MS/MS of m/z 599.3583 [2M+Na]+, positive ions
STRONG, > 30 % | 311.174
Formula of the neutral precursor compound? C17H24N2O2
Top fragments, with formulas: 311.174 C17H24N2NaO2+
Which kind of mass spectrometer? Bruker timsTOF Pro 2
Which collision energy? 20/40/60 eV combined
Collision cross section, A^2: 255.8
